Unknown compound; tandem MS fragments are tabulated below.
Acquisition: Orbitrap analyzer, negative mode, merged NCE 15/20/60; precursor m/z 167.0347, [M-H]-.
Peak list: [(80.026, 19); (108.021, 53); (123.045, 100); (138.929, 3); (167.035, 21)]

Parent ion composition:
C8H7O4-
Dominant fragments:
123.045 C7H7O2-; 108.021 C6H4O2-; 80.026 C5H4O-
Formula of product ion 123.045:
C7H7O2-
Which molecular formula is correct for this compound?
C8H8O4
In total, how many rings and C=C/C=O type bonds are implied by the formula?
5
Annotated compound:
2-Hydroxy-6-methoxybenzoic acid
Connectivity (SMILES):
COc1cccc(O)c1C(=O)O
